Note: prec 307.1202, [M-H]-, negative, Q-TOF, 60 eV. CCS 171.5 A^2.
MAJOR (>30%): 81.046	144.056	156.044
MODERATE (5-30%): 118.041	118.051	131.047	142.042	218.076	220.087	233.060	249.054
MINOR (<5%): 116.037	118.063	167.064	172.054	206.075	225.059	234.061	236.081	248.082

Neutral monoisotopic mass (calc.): 308.1273
Assigned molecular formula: C17H16N4O2
Functional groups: amide, methoxy, benzene ring, pyridine, pyrazole
Annotated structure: COc1ccccc1C(=O)Nc1cnccc1-n1cc(C)cn1
